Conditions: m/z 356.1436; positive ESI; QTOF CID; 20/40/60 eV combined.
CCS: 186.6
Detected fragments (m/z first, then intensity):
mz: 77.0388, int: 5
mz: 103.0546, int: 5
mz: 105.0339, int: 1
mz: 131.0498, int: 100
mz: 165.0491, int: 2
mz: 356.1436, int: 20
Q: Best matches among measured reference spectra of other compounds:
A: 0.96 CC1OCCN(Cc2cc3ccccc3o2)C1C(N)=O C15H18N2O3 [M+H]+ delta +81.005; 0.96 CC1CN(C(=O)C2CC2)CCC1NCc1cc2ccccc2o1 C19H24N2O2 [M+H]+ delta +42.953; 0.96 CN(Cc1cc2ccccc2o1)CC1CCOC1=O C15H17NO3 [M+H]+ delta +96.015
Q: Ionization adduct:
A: [M+H]+
Q: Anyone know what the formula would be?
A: C19H21N3O2S
Q: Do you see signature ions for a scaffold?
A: 77.0388 = phenyl
Q: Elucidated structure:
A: c1(C2(NC(C)=O)CCN(Cc3cc4ccccc4o3)C2)nc(C)cs1
